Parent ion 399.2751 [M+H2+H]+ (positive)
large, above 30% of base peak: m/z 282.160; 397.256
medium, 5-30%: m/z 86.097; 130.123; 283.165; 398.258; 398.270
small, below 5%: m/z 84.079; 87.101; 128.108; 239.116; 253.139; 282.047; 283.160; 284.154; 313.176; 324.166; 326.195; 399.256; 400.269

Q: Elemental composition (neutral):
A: C23H32N4O2
Q: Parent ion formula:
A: C23H35N4O2+
Q: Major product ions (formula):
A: 282.160 C17H20N3O+; 130.123 C7H16NO+; 86.097 C5H12N+; 84.079 C5H10N+
Q: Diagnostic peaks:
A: 84.079 = tetrahydropyridinium (piperidine type)
Q: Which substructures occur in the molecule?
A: alcohol; methoxy; tertiary amine; benzene ring; piperidine; pyrimidine
Q: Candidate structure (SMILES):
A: c1cc(-c2ccc(OC)cc2)nc(C2CCN(CC(O)CN(C)C3CC3)CC2)n1
Q: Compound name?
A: 1-[cyclopropyl(methyl)amino]-3-{4-[4-(4-methoxyphenyl)pyrimidin-2-yl]piperidin-1-yl}propan-2-ol
Q: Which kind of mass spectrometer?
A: Bruker timsTOF Pro 2
Q: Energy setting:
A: 20 eV
Q: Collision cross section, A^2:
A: 209.2
